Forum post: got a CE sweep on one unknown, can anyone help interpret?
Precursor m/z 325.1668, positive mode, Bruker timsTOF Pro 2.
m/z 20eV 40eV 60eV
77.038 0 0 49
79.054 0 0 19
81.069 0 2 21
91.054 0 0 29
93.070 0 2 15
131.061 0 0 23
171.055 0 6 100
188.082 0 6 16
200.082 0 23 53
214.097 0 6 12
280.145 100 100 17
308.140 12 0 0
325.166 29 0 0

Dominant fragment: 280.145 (C17H18N3O+) at low energy, 171.055 (C10H7N2O+) at high energy.
- Precursor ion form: [M+H]+
- Can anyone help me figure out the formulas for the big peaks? 308.140 C18H18N3O2+, 280.145 C17H18N3O+, 214.097 C12H12N3O+, 200.082 C11H10N3O+, 188.082 C10H10N3O+, 171.055 C10H7N2O+, 93.070 C7H9+, 91.054 C7H7+
- Based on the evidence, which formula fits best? C18H20N4O2
- Proposed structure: NC(=O)C1C2CCCC2CN1c1nccc(Oc2ccccc2)n1
